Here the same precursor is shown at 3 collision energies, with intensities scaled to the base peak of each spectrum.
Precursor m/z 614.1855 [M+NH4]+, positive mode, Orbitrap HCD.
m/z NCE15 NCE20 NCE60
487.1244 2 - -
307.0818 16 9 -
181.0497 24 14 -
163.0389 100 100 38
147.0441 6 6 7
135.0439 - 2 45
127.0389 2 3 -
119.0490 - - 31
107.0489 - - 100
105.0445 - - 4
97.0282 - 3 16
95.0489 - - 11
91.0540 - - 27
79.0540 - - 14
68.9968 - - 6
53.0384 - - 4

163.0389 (C9H7O3+) rules the low-energy spectrum, and 107.0489 (C7H7O+) rules the high-energy one.
- Deduce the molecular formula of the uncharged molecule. C30H28O13
- Class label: Lipids and lipid-like molecules / Saccharolipids
- Any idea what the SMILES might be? O=C1C=CC(O)(C=CC(=O)OCC2OC(Oc3ccc(O)cc3)C(O)C(OC(=O)C=CC3(O)C=CC(=O)C=C3)C2O)C=C1
